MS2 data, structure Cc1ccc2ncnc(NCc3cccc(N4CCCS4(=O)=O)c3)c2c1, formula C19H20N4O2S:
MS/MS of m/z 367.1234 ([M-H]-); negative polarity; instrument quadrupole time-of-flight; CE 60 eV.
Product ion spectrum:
S (>30%):
156.0567
M (5-30%):
131.0615,158.0727,275.1309
W (<5%):
116.0513,143.0615
CCS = 185.8
